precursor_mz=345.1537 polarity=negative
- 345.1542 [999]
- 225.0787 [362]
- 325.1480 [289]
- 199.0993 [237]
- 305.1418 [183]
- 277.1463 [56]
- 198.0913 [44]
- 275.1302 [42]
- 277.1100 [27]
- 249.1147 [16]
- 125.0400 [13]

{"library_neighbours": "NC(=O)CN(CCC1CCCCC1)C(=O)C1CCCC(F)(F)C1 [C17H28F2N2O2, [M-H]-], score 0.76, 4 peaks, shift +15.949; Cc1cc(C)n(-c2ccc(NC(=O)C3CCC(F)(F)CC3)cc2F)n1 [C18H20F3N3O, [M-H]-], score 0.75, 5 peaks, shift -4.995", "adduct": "[M-H]-", "formula": "C18H20F2N4O", "fragments": "325.1480 C18H18FN4O-; 225.0787 C12H9N4O-; 199.0993 C11H11N4-", "smiles": "O=C(CC1CCCC1(F)F)Nc1cccc(-c2nc(C3CC3)n[nH]2)c1", "name": "N-[3-(3-cyclopropyl-1H-1,2,4-triazol-5-yl)phenyl]-2-(2,2-difluorocyclopentyl)acetamide", "instrument": "Bruker timsTOF Pro 2", "collision_energy": "stepped 20/40/60 eV", "ccs": "186.2"}
